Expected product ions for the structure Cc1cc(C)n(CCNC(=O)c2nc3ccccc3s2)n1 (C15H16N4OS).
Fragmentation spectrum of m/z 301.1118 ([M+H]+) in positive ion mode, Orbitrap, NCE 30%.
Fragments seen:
205.0429:100[C10H9N2OS+] 166.0973:22[C8H12N3O+] 136.0214:10[C7H6NS+] 301.1113:8[C15H17N4OS+] 180.0113:7 112.0391:6 97.0758:3[C5H9N2+] 123.0239:3
